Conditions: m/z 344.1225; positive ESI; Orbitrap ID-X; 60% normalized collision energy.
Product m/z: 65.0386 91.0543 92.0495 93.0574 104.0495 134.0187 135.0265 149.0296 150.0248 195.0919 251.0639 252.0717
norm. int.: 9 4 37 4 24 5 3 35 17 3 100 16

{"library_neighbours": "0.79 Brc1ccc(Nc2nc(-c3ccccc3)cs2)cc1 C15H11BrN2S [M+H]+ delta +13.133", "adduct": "[M+H]+", "neutral_mass": "343.1143", "candidate_formulas": "C12H26ClN3O2S2 (-0.8 ppm), C21H17N3S (+2.6 ppm), C14H21ClF3NO3 (-2.9 ppm), C20H19ClFNO (+3.8 ppm); 37 CHNOPSFCl formulas within 5 ppm", "formula": "C21H17N3S", "precursor_ion": "C21H18N3S+", "fragments": "252.0717 C15H12N2S+, 251.0639 C15H11N2S+, 92.0495 C6H6N+", "smiles": "c1(-c2csc(=Nc3ccccc3)n2Cc2cccnc2)ccccc1"}
